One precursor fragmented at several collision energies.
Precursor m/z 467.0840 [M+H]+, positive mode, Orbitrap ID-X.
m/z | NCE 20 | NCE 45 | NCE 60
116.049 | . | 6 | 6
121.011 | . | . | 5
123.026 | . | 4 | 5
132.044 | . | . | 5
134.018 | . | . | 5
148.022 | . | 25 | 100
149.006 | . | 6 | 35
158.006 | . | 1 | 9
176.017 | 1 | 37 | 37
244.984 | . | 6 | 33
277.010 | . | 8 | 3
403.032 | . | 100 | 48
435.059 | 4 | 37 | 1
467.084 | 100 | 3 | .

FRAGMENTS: 435.059 C21H15N4O3S2+; 403.032 C20H11N4O2S2+
FORMULA: C22H18N4O4S2
SMILES: COC(=O)Nc1sc(-c2nc(-c3ccccc3)c(NC(=O)OC)s2)nc1-c1ccccc1
